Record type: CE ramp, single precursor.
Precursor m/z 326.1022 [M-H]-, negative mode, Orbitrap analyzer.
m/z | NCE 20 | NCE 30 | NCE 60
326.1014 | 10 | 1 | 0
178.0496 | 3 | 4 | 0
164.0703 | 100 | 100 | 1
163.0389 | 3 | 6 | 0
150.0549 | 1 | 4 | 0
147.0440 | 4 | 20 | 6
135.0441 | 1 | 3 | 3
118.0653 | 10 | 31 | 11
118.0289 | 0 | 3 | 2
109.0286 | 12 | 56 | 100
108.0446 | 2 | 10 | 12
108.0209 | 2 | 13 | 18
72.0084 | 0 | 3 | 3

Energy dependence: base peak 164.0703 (C9H10NO2-) at low CE -> 109.0286 (C6H5O2-) at high CE.
- Fragmentation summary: 164.0703 C9H10NO2-, 147.0440 C9H7O2-, 118.0653 C8H8N-, 109.0286 C6H5O2-, 108.0209 C6H4O2-
- Formula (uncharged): C18H17NO5
- Tentative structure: O=C(O)C(Cc1ccccc1)NC(=O)C1COc2ccccc2O1
